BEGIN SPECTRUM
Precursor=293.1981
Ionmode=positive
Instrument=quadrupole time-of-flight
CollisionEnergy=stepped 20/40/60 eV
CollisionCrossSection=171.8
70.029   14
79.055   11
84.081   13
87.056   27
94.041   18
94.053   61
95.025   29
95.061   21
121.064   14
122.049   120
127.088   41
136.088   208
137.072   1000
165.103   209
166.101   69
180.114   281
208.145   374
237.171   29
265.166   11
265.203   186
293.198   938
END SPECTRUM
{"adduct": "[M+H]+", "formula": "C15H24N4O2", "smiles": "CCC1C(=O)NCCN1C(=O)c1cc(C(C)C)nn1CC"}
